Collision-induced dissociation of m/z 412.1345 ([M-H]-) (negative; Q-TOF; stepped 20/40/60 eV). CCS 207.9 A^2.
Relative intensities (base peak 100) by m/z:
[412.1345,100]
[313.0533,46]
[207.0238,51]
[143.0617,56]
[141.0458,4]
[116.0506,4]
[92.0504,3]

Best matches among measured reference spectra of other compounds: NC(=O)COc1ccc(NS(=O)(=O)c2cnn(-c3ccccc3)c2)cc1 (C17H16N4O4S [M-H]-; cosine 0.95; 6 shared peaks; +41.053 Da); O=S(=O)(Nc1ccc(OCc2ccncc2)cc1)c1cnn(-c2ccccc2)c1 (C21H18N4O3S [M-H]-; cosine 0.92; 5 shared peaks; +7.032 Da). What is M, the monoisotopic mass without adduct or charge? 413.1409. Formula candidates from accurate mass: C11H27ClF3N7S2 (+1.9 ppm), C21H23N3O4S (+2.1 ppm), C23H21F2NO4 (-5.1 ppm), C14H20FN9O3S (+5.8 ppm), C10H25F2N5O8S (+6.3 ppm); 159 CHNOPSFCl formulas within 10 ppm. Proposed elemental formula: C21H23N3O4S. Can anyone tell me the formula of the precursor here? C21H22N3O4S-. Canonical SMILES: N(c1ccc(OCC2CCOCC2)cc1)S(=O)(=O)c1cnn(-c2ccccc2)c1.
